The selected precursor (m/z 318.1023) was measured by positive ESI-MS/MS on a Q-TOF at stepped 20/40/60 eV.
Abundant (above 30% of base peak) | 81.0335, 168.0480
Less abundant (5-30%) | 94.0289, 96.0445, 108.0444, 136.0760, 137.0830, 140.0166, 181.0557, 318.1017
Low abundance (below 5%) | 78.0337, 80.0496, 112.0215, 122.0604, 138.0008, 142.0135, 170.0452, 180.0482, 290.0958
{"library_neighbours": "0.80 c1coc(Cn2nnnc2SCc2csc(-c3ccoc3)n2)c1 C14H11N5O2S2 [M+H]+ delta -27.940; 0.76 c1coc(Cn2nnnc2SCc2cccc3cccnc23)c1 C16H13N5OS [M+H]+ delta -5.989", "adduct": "[M+H]+", "formula": "C14H15N5O2S", "precursor_ion": "C14H16N5O2S+", "groups": "thioether; pyridine; furan", "smiles": "CCOc1ccc(CSc2nnnn2Cc2ccco2)nc1"}
